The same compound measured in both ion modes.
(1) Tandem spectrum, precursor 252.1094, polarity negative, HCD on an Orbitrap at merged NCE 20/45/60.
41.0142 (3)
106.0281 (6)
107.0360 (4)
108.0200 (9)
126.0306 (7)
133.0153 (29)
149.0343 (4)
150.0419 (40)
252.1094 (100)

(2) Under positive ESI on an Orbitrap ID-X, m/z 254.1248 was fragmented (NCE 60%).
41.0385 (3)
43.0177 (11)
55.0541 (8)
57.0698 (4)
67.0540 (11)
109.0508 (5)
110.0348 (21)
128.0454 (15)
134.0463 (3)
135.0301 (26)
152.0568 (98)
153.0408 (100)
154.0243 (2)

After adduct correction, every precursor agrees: 253.1167 from 252.1094 as [M-H]-; 253.1175 from 254.1248 as [M+H]+.
Which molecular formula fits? C10H15N5O3
Interpreted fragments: from the [M+H]+ precursor, 152.0568 C5H6N5O+, 135.0301 C5H3N4O+, 67.0540 C5H7+, 55.0541 C4H7+, 43.0177 C2H3O+
Structure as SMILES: Nc1nc(=O)c2ncn(CC(CO)CCO)c2[nH]1
Title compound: Omaciclovir
